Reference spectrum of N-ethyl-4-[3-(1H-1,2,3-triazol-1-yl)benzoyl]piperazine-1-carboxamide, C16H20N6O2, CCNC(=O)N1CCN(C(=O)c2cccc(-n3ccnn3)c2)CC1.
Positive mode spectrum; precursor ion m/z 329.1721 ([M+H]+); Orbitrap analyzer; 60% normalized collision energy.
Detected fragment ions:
DOMINANT	116.049 [C8H6N+],144.044 [C9H6NO+],124.039 [C6H6NO2+],134.060 [C8H8NO+],89.038 [C7H5+],75.023 [C6H3+]
INTERMEDIATE	96.044 [C5H6NO+],157.051 [C8H5N4+]
